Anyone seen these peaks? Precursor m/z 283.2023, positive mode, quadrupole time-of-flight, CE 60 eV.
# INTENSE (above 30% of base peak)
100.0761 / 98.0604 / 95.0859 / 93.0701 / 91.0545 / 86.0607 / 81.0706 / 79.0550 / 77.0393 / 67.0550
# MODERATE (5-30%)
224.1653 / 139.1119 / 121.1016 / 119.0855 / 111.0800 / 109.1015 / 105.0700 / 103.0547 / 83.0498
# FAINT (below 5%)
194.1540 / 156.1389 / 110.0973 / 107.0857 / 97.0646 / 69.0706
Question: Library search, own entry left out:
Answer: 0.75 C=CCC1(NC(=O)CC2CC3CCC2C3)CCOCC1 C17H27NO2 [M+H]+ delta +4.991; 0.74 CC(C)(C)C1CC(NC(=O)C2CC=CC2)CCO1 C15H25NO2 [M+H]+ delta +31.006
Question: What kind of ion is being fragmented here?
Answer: [M+H]+
Question: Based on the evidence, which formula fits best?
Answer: C15H26N2O3
Question: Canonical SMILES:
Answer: CNC(=O)CCCC(=O)N1CCC2(CCOCC2)C1C
Question: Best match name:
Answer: N-methyl-5-{1-methyl-8-oxa-2-azaspiro[4.5]decan-2-yl}-5-oxopentanamide
